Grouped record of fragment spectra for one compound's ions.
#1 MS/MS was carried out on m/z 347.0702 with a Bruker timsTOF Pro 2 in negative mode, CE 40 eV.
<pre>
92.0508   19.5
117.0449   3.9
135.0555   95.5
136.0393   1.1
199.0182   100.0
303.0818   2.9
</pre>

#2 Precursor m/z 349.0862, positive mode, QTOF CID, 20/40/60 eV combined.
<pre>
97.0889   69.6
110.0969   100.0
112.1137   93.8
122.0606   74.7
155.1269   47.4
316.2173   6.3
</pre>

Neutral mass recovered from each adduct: 348.0775 from 347.0702 as [M-H]-, 348.0789 from 349.0862 as [M+H]+.
Q: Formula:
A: C16H16N2O5S
Q: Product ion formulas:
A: from the [M-H]- precursor, 199.0182 C7H7N2O3S-, 92.0508 C6H6N-
Q: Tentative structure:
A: NC(=O)c1ccc(S(=O)(=O)NCc2ccccc2CC(=O)O)cc1
